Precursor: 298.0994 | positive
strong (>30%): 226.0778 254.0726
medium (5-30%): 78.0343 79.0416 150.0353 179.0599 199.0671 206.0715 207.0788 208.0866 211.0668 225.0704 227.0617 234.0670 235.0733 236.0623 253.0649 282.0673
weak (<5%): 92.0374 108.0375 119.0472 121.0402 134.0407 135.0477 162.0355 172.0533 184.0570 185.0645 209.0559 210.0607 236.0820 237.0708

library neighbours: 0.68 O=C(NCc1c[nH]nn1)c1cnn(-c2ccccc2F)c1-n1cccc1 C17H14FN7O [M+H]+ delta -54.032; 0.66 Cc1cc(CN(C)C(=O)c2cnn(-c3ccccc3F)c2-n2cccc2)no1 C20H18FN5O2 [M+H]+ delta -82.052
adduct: [M+H]+
formula: C16H12FN3O2
fragments: 282.0673 C15H9FN3O2+, 254.0726 C14H9FN3O+, 236.0820 C14H10N3O+, 236.0623 C14H7FN3+
smiles: COc1cc(C=Cc2nc3cnccc3c(=O)[nH]2)ccc1F
instrument: Bruker timsTOF Pro 2
collision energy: 60 eV
ccs: 175.6
